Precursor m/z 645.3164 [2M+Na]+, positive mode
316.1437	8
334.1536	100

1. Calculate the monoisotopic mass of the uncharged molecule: 311.1634
2. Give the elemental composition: C18H21N3O2
3. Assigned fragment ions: 334.1536 C18H21N3NaO2+
4. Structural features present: amide; alcohol; benzene ring; pyrazole
5. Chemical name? 1-cyclopentyl-N-[(1S,2R)-2-hydroxy-2,3-dihydro-1H-inden-1-yl]-1H-pyrazole-3-carboxamide
6. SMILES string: O=C(NC1c2ccccc2CC1O)c1ccn(C2CCCC2)n1
7. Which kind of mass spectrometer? Bruker timsTOF Pro 2
8. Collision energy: 60 eV
9. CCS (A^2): 262.3
